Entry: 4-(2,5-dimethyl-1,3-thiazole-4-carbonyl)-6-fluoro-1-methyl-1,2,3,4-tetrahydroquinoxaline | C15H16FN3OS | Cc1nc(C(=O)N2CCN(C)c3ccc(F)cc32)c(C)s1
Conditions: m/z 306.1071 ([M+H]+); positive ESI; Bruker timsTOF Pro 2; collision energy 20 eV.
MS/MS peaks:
mz,intensity,formula
140.017,100,C6H6NOS+
142.014,6,
165.083,5,C9H10FN2+
166.090,3,C9H11FN2+
306.107,13,C15H17FN3OS+
